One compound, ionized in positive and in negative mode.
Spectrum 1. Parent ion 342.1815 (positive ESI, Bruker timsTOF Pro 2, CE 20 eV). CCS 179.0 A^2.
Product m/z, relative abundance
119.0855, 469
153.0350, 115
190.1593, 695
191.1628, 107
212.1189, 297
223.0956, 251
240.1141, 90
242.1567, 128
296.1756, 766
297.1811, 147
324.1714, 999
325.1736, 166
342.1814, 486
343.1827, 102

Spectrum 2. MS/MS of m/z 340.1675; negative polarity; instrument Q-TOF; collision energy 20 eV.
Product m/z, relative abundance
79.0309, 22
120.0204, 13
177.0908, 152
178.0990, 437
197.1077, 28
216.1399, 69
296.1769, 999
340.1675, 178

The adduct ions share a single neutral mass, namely 341.1742 from 342.1815 as [M+H]+, 341.1748 from 340.1675 as [M-H]-.
Give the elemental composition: C19H23N3O3. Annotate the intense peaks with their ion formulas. from the [M-H]- precursor, 296.1769 C18H22N3O-, 216.1399 C14H18NO-, 178.0990 C9H12N3O-. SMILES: Cc1cccc(C)c1CN(CC(C)C)C(=O)c1cnc(C(=O)O)cn1.
